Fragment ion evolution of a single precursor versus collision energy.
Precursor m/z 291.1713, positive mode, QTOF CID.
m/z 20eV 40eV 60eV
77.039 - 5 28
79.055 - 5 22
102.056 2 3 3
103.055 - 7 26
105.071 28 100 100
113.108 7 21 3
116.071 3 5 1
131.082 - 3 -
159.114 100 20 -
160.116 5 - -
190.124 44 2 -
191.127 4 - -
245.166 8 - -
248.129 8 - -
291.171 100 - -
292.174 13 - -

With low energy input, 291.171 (C16H23N2O3+) is the prominent product ion; with high energy input, 105.071 (C8H9+) is.
{"adduct": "[M+H]+", "formula": "C16H22N2O3", "smiles": "CC(C(=O)N1CCCN(CC(=O)O)CC1)c1ccccc1", "name": "2-[4-(2-phenylpropanoyl)-1,4-diazepan-1-yl]acetic acid"}
